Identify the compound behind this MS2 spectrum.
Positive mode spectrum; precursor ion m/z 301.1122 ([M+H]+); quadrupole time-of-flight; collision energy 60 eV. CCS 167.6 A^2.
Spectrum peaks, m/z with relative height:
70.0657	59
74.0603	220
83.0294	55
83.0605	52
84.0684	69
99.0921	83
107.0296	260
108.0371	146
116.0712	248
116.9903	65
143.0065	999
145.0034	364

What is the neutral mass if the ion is [M+H]+? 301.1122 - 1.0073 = 300.1049 Da.
Formula: C14H18ClFN2O2, +2.8 ppm, RDBE 6 (one of 41 candidates at 10 ppm).
My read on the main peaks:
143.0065 C7H5ClF+, loss of C7H14N2O2
116.0712 C5H10NO2+, loss of C9H9ClFN
108.0371 C7H5F+, loss of C7H14ClN2O2
107.0296 C7H4F+, loss of C7H15ClN2O2
99.0921 C5H11N2+, loss of C9H8ClFO2
84.0684 C4H8N2+, loss of C10H11ClFO2
83.0605 C4H7N2+, loss of C10H12ClFO2
74.0603 C3H8NO+, loss of C11H11ClFNO
70.0657 C4H8N+, loss of C10H11ClFNO2
Rough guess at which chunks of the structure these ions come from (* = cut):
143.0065 *Cc1c(F)cccc1Cl
108.0371 *Cc1c(*)cccc1F
107.0296 *Cc1c(*)cccc1F
84.0684 *N1CCN(*)CC1
Structure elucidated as O=C(O)CCN1CCN(Cc2c(F)cccc2Cl)CC1; its formula is C14H18ClFN2O2.
